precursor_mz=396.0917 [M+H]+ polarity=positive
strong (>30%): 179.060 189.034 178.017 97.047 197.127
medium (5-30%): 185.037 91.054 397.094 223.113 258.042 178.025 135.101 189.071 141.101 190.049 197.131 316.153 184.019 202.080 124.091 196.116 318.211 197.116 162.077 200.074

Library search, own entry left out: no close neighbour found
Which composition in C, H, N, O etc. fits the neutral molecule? C18H18FNO6S
Exercise: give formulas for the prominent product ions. 200.074 C9H14NO2S+; 91.054 C7H7+
Suggested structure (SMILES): COc1ccc(S(=O)(=O)N2CCOCC2c2cccc(F)c2)cc1C(=O)O
Instrument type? Bruker timsTOF Pro 2
CE: 20/40/60 eV combined
CCS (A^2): 191.5
